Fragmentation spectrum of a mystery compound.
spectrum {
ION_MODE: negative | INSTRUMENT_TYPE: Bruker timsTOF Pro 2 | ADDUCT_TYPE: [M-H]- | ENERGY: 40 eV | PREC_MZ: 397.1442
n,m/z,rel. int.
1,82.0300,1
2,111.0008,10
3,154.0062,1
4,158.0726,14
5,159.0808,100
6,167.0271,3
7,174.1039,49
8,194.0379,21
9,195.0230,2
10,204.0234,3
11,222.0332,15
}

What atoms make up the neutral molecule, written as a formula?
C21H23ClN4O2
Structure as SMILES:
Cc1cc(NC(=O)CCCNC(=O)c2ccc(Cl)cc2)c(C#N)cc1N(C)C
Which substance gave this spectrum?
4-[(4-chlorophenyl)formamido]-N-[2-cyano-4-(dimethylamino)-5-methylphenyl]butanamide
